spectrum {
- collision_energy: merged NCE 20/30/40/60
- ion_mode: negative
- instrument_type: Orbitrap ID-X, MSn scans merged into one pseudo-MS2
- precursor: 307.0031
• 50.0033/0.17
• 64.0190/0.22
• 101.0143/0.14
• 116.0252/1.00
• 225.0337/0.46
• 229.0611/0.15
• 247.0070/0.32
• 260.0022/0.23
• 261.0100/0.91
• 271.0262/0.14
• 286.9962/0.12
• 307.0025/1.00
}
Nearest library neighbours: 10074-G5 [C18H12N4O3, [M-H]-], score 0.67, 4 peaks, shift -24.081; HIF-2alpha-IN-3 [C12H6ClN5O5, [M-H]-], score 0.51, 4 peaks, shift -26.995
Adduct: [M-H]-
Possible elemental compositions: C15H5ClN4O2 (+0.9 ppm), C11H10ClFO7 (+1.5 ppm), C7H11F2O9P (-1.6 ppm), C12H6ClFN4O3 (-2.8 ppm), C13H6F6S (+3.0 ppm); 43 CHNOPSFCl formulas within 5 ppm
Molecular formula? C12H6ClFN4O3
What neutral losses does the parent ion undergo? NO2 (a nitro radical) to 261.0100
Resolved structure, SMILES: O=[N+]([O-])c1c(Nc2cc(F)cc(Cl)c2)ccc2nonc12
